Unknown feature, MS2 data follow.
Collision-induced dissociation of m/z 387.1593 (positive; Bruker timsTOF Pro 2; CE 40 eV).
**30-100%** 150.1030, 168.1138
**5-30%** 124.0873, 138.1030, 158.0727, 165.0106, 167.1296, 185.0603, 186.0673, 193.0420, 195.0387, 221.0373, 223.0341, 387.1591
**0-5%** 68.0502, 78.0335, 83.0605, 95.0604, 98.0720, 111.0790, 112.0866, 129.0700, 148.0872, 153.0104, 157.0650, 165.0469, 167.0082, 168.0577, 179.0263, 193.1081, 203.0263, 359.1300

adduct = [M+H]+
formula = C20H23ClN4O2
smiles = CCc1nc2n(n1)CC(NC(=O)C1CC13CCOc1ccc(Cl)cc13)CC2
